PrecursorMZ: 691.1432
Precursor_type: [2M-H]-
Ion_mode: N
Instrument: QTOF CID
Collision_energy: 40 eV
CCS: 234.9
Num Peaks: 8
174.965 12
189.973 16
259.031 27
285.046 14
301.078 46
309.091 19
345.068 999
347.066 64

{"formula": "C14H19ClN2O4S", "fragments": "301.078 C13H18ClN2O2S-", "groups": "carboxylic acid; tertiary amine; sulfonamide; benzene ring; piperazine; aryl chloride", "smiles": "O=C(O)CCCN1CCN(S(=O)(=O)c2ccc(Cl)cc2)CC1", "name": "4-[4-(4-chlorobenzenesulfonyl)piperazin-1-yl]butanoic acid"}
